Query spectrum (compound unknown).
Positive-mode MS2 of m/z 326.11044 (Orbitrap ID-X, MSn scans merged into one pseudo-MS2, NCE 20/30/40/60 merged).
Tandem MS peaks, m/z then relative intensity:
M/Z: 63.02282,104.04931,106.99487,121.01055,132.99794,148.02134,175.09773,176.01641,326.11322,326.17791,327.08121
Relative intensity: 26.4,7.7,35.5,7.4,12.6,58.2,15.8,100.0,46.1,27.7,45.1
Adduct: [M+Na]+
Deduce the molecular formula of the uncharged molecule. C15H17N3O4
Record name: 2,6-DIMETHOXY-N-[(2-METHOXYPYRIDIN-3-YL)METHYL]PYRIDINE-3-CARBOXAMIDE
Structure, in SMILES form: COc1ccc(C(=O)NCc2cccnc2OC)c(OC)n1
